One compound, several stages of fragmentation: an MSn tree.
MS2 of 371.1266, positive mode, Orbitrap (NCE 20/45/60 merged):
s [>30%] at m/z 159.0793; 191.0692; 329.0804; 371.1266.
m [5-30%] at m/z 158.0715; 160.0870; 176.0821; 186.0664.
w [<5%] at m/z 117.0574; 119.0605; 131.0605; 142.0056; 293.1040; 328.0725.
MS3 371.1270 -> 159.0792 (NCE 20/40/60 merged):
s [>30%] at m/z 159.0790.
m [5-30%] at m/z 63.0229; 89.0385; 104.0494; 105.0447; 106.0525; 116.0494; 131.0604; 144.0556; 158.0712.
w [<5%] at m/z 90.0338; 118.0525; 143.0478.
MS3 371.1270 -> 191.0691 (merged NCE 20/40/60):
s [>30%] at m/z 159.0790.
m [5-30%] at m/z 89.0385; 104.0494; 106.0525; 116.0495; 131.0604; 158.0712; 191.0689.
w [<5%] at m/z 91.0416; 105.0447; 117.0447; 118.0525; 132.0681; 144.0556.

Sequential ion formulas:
C19H20ClN4O2+ -(C10H11ClNO2)-> C9H9N3+
ADDUCT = [M+H]+
FORMULA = C19H19ClN4O2
NAME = N-(3-chloro-4-propoxyphenyl)-5-(1-methyl-1H-pyrazol-4-yl)pyridine-3-carboxamide
SMILES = c1(OCCC)ccc(NC(=O)c2cncc(-c3cnn(C)c3)c2)cc1Cl
